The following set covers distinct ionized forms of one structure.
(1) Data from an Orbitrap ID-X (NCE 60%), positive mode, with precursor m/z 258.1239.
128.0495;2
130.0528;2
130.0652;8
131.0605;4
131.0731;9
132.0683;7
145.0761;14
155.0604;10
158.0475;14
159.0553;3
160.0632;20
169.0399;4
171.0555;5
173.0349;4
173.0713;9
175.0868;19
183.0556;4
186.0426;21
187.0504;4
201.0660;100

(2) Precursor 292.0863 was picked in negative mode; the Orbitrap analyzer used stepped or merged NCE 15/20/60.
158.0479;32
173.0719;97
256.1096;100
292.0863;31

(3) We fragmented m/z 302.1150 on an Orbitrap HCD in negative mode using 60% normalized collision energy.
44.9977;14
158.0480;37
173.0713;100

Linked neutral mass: 257.1166 from 258.1239 as [M+H]+; 257.1169 from 292.0863 as [M+Cl]-; 257.1168 from 302.1150 as [M+HCOO]-
- Top-ranked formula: C14H15N3O2
- Assign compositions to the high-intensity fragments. from the [M+Cl]- precursor, 256.1096 C14H14N3O2-, 173.0719 C10H9N2O-
- Any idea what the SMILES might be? c1cc2ccc(NC(=O)NC3CC3)cc2n(C)c1=O
